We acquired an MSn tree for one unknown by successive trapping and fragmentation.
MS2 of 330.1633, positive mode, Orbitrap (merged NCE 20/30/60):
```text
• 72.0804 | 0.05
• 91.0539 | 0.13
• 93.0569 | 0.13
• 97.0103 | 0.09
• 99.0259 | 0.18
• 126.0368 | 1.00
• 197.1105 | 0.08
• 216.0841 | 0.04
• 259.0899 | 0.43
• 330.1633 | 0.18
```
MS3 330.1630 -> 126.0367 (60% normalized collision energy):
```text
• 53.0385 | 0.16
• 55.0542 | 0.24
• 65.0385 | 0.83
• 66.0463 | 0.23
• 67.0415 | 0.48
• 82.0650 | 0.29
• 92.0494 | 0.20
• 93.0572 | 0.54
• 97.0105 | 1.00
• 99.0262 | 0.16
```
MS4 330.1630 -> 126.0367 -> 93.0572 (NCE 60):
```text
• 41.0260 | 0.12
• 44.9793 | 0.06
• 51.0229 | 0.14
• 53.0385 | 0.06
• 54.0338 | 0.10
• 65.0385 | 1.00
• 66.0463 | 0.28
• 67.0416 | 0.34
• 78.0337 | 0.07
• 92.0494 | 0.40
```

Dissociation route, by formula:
C18H24N3OS+ -(C12H16N2O)-> C6H8NS+ -(HS)-> C6H7N+
ADDUCT	[M+H]+
FORMULA	C18H23N3OS
SMILES	O=C(NCc1ccccc1)NCC(c1ccsc1)N1CCCC1
